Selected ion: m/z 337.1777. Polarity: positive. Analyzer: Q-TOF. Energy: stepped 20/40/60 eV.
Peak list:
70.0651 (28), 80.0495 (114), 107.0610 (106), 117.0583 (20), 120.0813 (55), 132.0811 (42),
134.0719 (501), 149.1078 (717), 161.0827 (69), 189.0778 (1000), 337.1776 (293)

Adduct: [M+H]+
Candidate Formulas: C15H29FN2OS2 (-0.3 ppm), C18H20N6O (+1.7 ppm), C9H23F3N6O4 (-8.5 ppm); 41 CHNOPSFCl formulas within 10 ppm
Formula: C18H20N6O
Fragments: 189.0778 C9H9N4O+, 149.1078 C9H13N2+, 80.0495 C5H6N+
Diagnostic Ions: 70.0651 = pyrrolinium (proline/pyrrolidine immonium)
Rdbe: 12
Smiles: Cc1cc(C)n2nc(CC(=O)N3CCCC3c3ccccn3)nc2n1
